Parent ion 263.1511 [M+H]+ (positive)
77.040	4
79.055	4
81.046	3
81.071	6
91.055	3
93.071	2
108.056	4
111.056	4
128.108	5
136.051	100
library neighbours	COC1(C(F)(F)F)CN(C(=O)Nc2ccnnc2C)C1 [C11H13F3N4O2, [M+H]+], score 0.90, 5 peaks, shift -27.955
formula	C13H18N4O2
fragments	136.051 C6H6N3O+; 128.108 C7H14NO+; 111.056 C5H7N2O+; 108.056 C5H6N3+; 91.055 C7H7+; 81.071 C6H9+; 79.055 C6H7+; 77.040 C6H5+
smiles	Cc1nnccc1NC(=O)N1CC2(CCCOC2)C1
instrument	Bruker timsTOF Pro 2
collision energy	40 eV
